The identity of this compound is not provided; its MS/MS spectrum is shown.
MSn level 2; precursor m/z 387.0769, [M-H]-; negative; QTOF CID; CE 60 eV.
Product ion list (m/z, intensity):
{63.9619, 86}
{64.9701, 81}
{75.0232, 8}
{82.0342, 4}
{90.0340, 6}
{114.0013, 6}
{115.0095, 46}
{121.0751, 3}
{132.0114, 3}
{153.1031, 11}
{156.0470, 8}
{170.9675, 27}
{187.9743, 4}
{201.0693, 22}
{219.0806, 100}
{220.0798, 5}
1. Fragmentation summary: 219.0806 C8H15N2O3S-, 64.9701 HO2S-, 63.9619 O2S-
2. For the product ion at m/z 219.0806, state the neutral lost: C8H5ClO2
3. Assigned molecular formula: C16H21ClN2O5S
4. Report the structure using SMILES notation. Cc1c(Cl)cc(C(=O)O)cc1S(=O)(=O)NCC1(N2CCOCC2)CC1
